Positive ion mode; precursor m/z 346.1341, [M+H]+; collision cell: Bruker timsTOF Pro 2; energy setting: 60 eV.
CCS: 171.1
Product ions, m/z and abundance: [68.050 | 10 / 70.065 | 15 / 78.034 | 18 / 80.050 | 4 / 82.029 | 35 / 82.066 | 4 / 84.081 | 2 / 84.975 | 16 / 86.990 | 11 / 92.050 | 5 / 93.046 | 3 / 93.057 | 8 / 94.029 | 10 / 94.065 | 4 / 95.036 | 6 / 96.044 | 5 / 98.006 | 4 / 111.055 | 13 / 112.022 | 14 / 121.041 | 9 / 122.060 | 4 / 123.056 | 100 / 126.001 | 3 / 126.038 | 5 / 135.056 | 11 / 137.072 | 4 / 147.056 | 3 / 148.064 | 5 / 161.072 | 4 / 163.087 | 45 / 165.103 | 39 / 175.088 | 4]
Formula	C16H19N5O2S
Smiles	O=C(c1csnn1)N1CCC(Oc2cccnc2N2CCCC2)C1
